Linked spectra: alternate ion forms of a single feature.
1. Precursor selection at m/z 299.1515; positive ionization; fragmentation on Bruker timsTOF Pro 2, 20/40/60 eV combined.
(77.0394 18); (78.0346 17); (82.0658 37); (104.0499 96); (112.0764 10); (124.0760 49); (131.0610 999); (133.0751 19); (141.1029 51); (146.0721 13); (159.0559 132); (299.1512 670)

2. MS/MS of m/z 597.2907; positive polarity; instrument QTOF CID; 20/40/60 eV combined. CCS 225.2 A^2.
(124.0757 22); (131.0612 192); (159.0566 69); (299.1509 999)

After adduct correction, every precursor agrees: 298.1442 from 299.1515 as [M+H]+; 298.1417 from 597.2907 as [2M+H]+.
State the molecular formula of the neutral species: C16H18N4O2. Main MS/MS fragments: from the [2M+H]+ precursor, 299.1509 C16H19N4O2+, 159.0566 C9H7N2O+, 131.0612 C8H7N2+. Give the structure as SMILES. Cc1noc(C)c1CCNC(=O)Cc1c[nH]c2ncccc12.
